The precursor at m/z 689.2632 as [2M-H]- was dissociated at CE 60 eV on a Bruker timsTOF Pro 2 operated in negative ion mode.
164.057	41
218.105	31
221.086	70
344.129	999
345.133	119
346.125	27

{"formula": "C17H20ClN5O", "fragments": "218.105 C10H12N5O-, 164.057 C6H6N5O-", "smiles": "Cn1ncc2c(=O)[nH]c(NCC(C)(C)Cc3cccc(Cl)c3)nc21", "name": "6-{[3-(3-chlorophenyl)-2,2-dimethylpropyl]amino}-1-methyl-1H,4H,5H-pyrazolo[3,4-d]pyrimidin-4-one"}
